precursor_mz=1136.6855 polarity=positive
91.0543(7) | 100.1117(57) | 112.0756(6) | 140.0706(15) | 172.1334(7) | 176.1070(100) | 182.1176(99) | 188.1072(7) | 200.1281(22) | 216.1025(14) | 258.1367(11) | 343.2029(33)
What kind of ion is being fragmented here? [M+NH4]+. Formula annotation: C60H90N6O14. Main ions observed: 176.1070 C11H14NO+; 91.0543 C7H7+. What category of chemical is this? Depsipeptides. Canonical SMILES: CC(C)CC1C(=O)OC(Cc2ccc(N3CCOCC3)cc2)C(=O)N(C)C(CC(C)C)C(=O)OC(C)C(=O)N(C)C(CC(C)C)C(=O)OC(Cc2ccc(N3CCOCC3)cc2)C(=O)N(C)C(CC(C)C)C(=O)OC(C)C(=O)N1C. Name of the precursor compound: Emodepside. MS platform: Orbitrap ID-X, MSn scans merged into one pseudo-MS2. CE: stepped or merged NCE 15/20/40/60.
